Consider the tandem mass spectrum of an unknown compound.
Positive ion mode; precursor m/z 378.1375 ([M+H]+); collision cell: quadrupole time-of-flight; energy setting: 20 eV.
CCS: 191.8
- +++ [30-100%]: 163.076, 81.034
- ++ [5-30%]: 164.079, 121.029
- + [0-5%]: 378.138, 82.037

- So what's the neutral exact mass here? 377.1297
- Fragment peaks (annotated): 163.076 C10H11O2+; 121.029 C7H5O2+; 81.034 C5H5O+
- Annotation, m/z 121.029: C7H5O2+
- Molecular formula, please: C19H23NO5S
- Unsaturation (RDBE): 9
- Structure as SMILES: CCCOc1ccc(C(=O)N(Cc2ccco2)C2CCS(=O)(=O)C2)cc1
